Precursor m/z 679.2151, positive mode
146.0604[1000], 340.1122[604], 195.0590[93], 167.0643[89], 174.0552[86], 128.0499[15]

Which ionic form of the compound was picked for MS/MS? [2M+H]+. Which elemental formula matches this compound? C18H17N3O2S. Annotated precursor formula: C36H35N6O4S2+. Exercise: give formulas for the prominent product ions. 195.0590 C9H11N2OS+, 174.0552 C10H8NO2+, 167.0643 C8H11N2S+, 146.0604 C9H8NO+. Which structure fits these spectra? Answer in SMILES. CCc1c(C)sc(NC(=O)C2CC(=O)Nc3ccccc32)c1C#N. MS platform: Bruker timsTOF Pro 2. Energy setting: 40 eV. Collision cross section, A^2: 239.3.
